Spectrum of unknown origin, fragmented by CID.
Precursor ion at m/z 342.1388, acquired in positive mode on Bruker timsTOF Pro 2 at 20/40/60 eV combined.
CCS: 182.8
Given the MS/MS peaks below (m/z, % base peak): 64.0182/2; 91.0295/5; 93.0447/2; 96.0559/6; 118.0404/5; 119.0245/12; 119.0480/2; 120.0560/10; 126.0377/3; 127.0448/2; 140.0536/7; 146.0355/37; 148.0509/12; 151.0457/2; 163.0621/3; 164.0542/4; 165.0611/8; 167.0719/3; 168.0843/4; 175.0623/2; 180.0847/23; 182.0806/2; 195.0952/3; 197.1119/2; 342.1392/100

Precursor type [M+H]+; M(neutral) = 342.1388 - 1.0073 = 341.1315 Da.
With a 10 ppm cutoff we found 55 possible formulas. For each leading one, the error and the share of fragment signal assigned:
C17H19N5OS +1.4 ppm, 97%
C14H20FN5O2S -1.9 ppm, 100%
C15H24N3O2PS -3.4 ppm, 97%
C16H24ClN3OS -3.9 ppm, 94%
Fragment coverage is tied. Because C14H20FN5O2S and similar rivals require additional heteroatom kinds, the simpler C17H19N5OS is chosen (+1.4 ppm; RDBE 11).
Candidate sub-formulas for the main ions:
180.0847 C10H14NS+, loss of C7H6N4O
165.0611 C9H11NS+, loss of C8H9N4O
148.0509 C7H6N3O+, loss of C10H14N2S
146.0355 C7H4N3O+, loss of C10H16N2S
120.0560 C6H6N3+, loss of C11H14N2OS
What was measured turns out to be Cc1nc(C2CCCN(C(=O)c3ccc4nncn4c3)C2)sc1C, i.e. C17H19N5OS.
